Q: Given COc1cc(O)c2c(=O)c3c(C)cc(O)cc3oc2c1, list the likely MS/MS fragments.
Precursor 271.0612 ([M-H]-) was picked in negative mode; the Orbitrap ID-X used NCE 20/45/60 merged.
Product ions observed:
#1 271.0595, 100.0
#2 256.0365, 82.8
#3 228.0420, 20.2
#4 227.0341, 18.5
#5 95.0136, 6.5
#6 213.0186, 5.6
#7 172.0527, 3.8
#8 199.0395, 3.3
#9 200.0473, 2.8
#10 106.0421, 2.2
#11 183.0446, 2.1
